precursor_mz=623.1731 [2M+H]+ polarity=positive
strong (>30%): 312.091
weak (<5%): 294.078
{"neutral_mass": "311.0827", "formula": "C14H17NO5S", "instrument": "Bruker timsTOF Pro 2", "collision_energy": "20 eV", "ccs": "224.6"}
